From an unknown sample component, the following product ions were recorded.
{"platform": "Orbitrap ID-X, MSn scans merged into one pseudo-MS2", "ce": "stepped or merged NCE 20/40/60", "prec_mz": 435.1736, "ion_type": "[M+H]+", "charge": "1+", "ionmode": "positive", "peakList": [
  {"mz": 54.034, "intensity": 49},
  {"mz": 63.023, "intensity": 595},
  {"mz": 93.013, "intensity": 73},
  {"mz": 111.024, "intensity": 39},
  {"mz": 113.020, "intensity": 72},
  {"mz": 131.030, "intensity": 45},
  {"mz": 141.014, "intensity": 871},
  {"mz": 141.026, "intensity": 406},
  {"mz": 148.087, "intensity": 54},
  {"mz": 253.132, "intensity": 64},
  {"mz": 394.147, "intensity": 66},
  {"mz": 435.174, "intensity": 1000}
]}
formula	C23H20F2N6O
smiles	Cc1nn(-c2ccc(Nc3ccc(NC(=O)c4c(F)cccc4F)cc3)nn2)c(C)c1C
